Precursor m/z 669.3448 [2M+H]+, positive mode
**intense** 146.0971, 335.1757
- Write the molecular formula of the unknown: C21H22N2O2
- Substructure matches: urea, benzene ring
- Connectivity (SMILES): CC(NC(=O)NC1C2Cc3ccccc3C21)C1COc2ccccc21
- MS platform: Bruker timsTOF Pro 2
- Collision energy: 20 eV
- Collision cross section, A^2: 259.6
